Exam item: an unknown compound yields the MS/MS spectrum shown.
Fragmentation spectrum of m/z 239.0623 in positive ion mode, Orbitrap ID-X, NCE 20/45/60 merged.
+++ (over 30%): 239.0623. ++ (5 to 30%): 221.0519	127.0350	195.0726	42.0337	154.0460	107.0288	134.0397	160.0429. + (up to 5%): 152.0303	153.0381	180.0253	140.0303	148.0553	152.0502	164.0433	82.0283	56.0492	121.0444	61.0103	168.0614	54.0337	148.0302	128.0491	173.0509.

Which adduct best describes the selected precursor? [M+H]+
From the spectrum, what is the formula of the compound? C11H8F2N2O2
What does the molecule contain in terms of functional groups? carboxylic acid; benzene ring; pyrazole; aryl fluoride
Best-matching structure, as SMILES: Cn1cc(C(=O)O)c(-c2ccc(F)cc2F)n1
